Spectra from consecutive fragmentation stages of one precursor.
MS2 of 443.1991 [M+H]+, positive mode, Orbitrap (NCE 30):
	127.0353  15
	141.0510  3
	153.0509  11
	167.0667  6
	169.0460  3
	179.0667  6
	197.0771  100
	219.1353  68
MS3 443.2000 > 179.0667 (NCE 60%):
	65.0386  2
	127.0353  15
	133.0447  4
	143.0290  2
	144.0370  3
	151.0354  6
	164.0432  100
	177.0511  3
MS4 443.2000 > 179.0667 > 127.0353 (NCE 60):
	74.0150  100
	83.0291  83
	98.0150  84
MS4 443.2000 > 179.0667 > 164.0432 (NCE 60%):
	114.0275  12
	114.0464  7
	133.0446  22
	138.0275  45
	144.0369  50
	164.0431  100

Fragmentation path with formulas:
C22H25F2N6O2+ -(C11H16N6O2)-> C11H9F2+ -(C4H4)-> C7H5F2+
C22H25F2N6O2+ -(C11H16N6O2)-> C11H9F2+ -(CH3)-> C10H6F2+
FORMULA	C22H24F2N6O2
SMILES	N1(C(=O)C2(c3ccc(F)cc3F)CCOCC2)CCN(c2nccn3cnnc23)C(C)C1
